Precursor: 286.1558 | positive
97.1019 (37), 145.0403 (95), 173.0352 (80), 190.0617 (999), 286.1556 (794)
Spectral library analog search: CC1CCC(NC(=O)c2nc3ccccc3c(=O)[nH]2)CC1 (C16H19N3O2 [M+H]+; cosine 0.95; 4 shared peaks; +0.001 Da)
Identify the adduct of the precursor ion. [M+H]+
Which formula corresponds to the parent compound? C16H19N3O2
What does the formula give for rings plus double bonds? 9
Groups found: amide; benzene ring; pyrimidine
SMILES: O=C(NC1CCCCCC1)c1nc2ccccc2c(=O)[nH]1
Instrument: Bruker timsTOF Pro 2
Collision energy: 20 eV
Collision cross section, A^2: 172.3
